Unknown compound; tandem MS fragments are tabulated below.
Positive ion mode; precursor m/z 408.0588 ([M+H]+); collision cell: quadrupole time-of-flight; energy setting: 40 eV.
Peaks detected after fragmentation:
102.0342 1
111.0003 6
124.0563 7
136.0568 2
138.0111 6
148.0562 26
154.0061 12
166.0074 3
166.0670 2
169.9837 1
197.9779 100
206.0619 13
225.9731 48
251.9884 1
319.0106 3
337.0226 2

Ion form [M+H]+; neutral M computed as 408.0588 - 1.0073 = 407.0515.
229 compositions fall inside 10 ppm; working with C18H15ClFN3O3S (+2.1 ppm; RDBE 12).
Annotated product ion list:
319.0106 C15H9ClFN2OS+, loss of C3H7NO2
206.0619 C11H9FNO2+, loss of C7H7ClN2OS
197.9779 C8H5ClNOS+, loss of C10H11FN2O2
148.0562 C9H7FN+, loss of C9H9ClN2O3S
124.0563 C7H7FN+, loss of C11H9ClN2O3S
Structural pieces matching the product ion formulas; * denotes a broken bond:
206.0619 *CC(=O)N(CCC(*)=O)c1ccc(F)cc1
197.9779 *CSc1nc2cc(Cl)ccc2o1
124.0563 *CN(*)c1ccc(F)cc1
In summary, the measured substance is NC(=O)CCN(C(=O)CSc1nc2cc(Cl)ccc2o1)c1ccc(F)cc1, of composition C18H15ClFN3O3S.
Other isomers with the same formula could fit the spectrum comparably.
